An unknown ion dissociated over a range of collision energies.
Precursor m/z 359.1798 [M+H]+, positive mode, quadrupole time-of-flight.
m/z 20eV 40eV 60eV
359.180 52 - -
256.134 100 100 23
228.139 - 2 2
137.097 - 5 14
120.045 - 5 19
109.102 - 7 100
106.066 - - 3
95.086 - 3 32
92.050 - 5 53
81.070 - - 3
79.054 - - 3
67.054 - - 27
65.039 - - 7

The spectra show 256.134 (C16H18NO2+) as the strongest signal at low energy, with 109.102 (C8H13+) taking its place at high energy.
Question: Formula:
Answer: C20H26N2O2S
Question: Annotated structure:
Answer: C12CCC(C1)CC2CC(=O)Nc1cccc(C(=O)N2CCSCC2)c1
Question: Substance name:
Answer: 2-{bicyclo[2.2.1]heptan-2-yl}-N-[3-(thiomorpholine-4-carbonyl)phenyl]acetamide
